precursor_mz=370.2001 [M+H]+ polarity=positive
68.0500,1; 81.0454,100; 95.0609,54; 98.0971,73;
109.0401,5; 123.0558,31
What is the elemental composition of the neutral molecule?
C18H23N7O2
Annotate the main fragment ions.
123.0558 C6H7N2O+; 109.0401 C5H5N2O+; 98.0971 C6H12N+; 95.0609 C5H7N2+; 81.0454 C4H5N2+
Give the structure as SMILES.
Cn1cc(-c2nc(C3CCCCCN3C(=O)CCc3c[nH]cn3)no2)cn1
Instrument:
Bruker timsTOF Pro 2
CE:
60 eV
